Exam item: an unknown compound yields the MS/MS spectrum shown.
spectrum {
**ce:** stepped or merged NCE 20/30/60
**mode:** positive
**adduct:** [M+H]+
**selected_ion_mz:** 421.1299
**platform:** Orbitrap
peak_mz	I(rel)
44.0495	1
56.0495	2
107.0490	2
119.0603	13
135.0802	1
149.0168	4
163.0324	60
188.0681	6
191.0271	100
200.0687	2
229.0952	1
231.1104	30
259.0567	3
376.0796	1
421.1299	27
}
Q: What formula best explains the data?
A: C20H19F3N4OS
Q: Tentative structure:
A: O=C(CSc1nc2ccccc2[nH]1)N1CCN(c2cccc(C(F)(F)F)c2)CC1
